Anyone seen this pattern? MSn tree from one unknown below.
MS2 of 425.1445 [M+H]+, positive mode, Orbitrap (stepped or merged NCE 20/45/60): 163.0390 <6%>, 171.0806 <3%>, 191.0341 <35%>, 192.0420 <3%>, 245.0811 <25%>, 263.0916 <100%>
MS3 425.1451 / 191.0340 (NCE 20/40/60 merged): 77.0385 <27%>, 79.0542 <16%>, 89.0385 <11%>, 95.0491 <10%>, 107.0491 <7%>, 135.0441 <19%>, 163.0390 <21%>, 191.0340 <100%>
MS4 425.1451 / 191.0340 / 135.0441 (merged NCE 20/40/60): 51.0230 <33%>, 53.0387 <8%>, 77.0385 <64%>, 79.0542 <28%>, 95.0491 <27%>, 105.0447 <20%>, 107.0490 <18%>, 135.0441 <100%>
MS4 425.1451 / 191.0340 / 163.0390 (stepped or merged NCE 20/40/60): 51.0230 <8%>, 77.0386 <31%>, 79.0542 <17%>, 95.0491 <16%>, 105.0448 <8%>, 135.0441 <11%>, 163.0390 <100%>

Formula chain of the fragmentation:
C20H25O10+, minus C10H18O6 gives C10H7O4+, minus C2O2 gives C8H7O2+
C20H25O10+, minus C10H18O6 gives C10H7O4+, minus CO gives C9H7O3+
Which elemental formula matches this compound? C20H24O10. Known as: Rutarin. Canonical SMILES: O1c2c(cc3ccc(=O)oc3c2OC2OC(CO)C(O)C(O)C2O)CC1C(C)(C)O. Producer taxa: Atalantia racemosa.
